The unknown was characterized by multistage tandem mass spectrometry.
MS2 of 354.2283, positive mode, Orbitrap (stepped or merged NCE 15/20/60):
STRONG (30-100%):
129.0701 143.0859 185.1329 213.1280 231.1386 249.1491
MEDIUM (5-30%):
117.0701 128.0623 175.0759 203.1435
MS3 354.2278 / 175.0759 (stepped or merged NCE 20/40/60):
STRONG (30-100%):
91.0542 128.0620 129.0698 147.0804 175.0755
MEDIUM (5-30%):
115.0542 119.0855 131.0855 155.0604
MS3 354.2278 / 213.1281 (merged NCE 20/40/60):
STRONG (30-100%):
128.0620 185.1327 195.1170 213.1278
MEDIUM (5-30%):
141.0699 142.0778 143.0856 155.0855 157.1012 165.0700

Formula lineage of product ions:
C19H32NO5+, minus C8H21NO3 gives C11H11O2+
C19H32NO5+, minus C4H15NO4 gives C15H17O+
- Ionization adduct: [M+NH4]+
- Which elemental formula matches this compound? C19H28O5
- To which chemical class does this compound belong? Lipids and lipid-like molecules > Prenol lipids > Terpene lactones
- Canonical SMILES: CC(C)C(=O)OC1C(C(C)CCCO)=C(C)CC2OC(=O)C(=C)C21
- Best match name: 6-O-Isobutyrylbritannilactone
